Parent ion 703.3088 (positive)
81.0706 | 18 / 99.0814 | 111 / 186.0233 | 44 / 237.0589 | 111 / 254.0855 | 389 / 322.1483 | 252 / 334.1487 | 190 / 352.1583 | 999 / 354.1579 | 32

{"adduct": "[2M+H]+", "formula": "C18H25NO4S", "precursor_ion": "C36H51N2O8S2+", "fragments": "352.1583 C18H26NO4S+, 322.1483 C17H24NO3S+, 254.0855 C12H16NO3S+", "rdbe": "7", "smiles": "O=C(NCC1(CCO)CC1)c1ccc(S(=O)(=O)C2CCCC2)cc1", "name": "4-(cyclopentanesulfonyl)-N-{[1-(2-hydroxyethyl)cyclopropyl]methyl}benzamide", "instrument": "Bruker timsTOF Pro 2", "collision_energy": "40 eV", "ccs": "263.5"}
